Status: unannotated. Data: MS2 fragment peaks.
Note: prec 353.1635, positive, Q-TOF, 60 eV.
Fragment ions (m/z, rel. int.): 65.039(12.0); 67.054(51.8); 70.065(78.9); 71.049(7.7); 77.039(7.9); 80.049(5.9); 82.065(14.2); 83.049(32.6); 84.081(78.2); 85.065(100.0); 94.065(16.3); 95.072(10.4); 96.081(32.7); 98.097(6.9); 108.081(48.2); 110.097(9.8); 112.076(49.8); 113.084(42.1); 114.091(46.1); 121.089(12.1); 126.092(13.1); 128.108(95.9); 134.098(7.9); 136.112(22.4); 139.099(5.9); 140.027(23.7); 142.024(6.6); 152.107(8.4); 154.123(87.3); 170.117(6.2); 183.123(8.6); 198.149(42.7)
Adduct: [M+H]+
Precursor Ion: C18H26ClN2O3+
Fragments: 154.123 C9H16NO+, 128.108 C7H14NO+, 85.065 C5H9O+, 84.081 C5H10N+, 70.065 C4H8N+
Formula: C18H25ClN2O3
Smiles: O=C(CN(CC1CCCO1)CC1CCCO1)Nc1ccccc1Cl
Name: 2-{bis[(oxolan-2-yl)methyl]amino}-N-(2-chlorophenyl)acetamide
